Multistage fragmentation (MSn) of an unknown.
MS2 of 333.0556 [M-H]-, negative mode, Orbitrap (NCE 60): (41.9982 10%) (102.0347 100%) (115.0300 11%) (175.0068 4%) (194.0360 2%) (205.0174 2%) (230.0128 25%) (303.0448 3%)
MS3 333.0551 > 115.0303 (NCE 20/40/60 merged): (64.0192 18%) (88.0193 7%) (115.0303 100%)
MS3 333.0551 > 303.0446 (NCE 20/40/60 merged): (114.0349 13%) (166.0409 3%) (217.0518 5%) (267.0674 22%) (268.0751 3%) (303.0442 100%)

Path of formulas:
C18H10ClN4O- -(C11H7ClN2O)-> C7H3N2-
C18H10ClN4O- -(CH2O)-> C17H8ClN4-
{"formula": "C18H11ClN4O", "smiles": "N#Cc1ccc(C(=O)Nc2cnc(-c3cccc(Cl)c3)nc2)cc1", "name": "N-[2-(3-chlorophenyl)pyrimidin-5-yl]-4-cyanobenzamide"}
